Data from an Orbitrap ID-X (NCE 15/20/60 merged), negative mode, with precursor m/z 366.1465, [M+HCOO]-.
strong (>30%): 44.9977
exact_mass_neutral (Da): 321.1477. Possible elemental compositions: C11H21ClFN7O (+0.9 ppm), C19H19N3O2 (+1.8 ppm), C11H20F5N3O2 (+2.3 ppm), C9H17F2N9O2 (+3.0 ppm); 19 CHNOPSFCl formulas within 5 ppm. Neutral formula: C19H19N3O2. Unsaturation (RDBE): 12. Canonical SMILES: O=C(NCCc1ccccc1)NCc1ccc(-c2ccco2)nc1.
